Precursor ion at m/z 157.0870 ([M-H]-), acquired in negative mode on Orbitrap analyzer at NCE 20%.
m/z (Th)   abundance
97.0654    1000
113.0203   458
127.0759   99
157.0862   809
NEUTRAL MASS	158.0943
CANDIDATE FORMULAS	C8H14O3 (-0.1 ppm)
FORMULA	C8H14O3
SMILES	CC(C)CC1(C(=O)O)COC1
